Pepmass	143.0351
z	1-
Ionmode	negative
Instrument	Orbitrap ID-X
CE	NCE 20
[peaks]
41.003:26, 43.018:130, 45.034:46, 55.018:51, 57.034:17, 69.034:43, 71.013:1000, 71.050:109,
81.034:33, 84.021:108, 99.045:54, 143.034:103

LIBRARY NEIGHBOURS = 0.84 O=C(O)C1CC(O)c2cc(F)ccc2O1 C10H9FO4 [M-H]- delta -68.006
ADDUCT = [M-H]-
FORMULA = C6H8O4
FRAGMENTS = 99.045 C5H7O2-, 84.021 C4H4O2-, 71.050 C4H7O-, 71.013 C3H3O2-, 69.034 C4H5O-, 55.018 C3H3O-, 45.034 C2H5O-, 43.018 C2H3O-
RDBE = 3
CLASS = Lipids and lipid-like molecules > Fatty Acyls > Fatty acid esters
NP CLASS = Fatty acids; Fatty esters
NAME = Monoethyl
SMILES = O=C(O)C=CC(=O)OCC
REPORTED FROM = Vaccinium macrocarpon
